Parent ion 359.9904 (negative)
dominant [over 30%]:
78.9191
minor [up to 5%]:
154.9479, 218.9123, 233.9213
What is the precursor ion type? [M-H]-
Exact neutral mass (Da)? 360.9983
Write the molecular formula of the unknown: C13H16BrNO4S
What's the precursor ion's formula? C13H15BrNO4S-
Identify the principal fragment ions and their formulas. 218.9123 C6H4BrO2S-, 78.9191 Br-
Q: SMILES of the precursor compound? O=C(O)CCC1CCCN1S(=O)(=O)c1cccc(Br)c1
Instrument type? Bruker timsTOF Pro 2
CE: 60 eV
Collision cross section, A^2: 257.3
